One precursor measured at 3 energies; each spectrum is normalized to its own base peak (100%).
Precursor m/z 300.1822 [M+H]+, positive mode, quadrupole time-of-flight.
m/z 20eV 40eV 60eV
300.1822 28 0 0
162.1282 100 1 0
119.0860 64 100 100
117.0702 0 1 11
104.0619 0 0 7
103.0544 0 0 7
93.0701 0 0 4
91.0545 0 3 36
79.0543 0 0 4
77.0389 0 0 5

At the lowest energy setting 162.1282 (C11H16N+) is the base peak; at the highest, 119.0860 (C9H11+) is.
Question: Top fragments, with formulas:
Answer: 162.1282 C11H16N+, 119.0860 C9H11+, 117.0702 C9H9+, 91.0545 C7H7+
Question: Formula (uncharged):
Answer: C16H21N5O
Question: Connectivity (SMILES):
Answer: Cc1ccc(C)c(CN(C)Cc2nnc3n2CCNC3=O)c1
